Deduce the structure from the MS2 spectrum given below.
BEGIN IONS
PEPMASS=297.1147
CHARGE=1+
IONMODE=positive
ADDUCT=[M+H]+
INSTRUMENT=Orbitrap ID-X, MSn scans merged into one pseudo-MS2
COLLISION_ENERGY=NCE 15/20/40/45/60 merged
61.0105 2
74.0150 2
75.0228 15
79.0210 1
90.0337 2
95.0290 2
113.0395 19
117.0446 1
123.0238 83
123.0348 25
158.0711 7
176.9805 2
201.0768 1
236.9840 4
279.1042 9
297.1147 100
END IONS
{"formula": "C16H13FN4O", "smiles": "Cn1cnc(-c2cccc(NC(=O)c3ccc(F)cc3)c2)n1"}
